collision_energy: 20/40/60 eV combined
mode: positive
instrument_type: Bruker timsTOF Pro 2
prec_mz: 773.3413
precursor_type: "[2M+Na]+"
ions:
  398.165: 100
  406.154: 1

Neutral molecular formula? C20H23F2N3O2.
